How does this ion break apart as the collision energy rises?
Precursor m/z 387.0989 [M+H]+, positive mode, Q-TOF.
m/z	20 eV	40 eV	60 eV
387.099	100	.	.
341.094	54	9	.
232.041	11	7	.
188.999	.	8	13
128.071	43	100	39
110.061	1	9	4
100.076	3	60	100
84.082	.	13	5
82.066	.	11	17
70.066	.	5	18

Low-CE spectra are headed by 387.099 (C16H21Cl2N4O3+); high-CE spectra are headed by 100.076 (C5H10NO+).
1. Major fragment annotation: 341.094 C15H19Cl2N4O+, 232.041 C9H12Cl2N3+, 188.999 C7H7Cl2N2+, 128.071 C6H10NO2+, 100.076 C5H10NO+, 84.082 C5H10N+, 82.066 C5H8N+, 70.066 C4H8N+
2. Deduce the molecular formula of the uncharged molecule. C16H20Cl2N4O3
3. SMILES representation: O=C(O)C1CCCN1CC(=O)N1CCN(c2ncc(Cl)cc2Cl)CC1
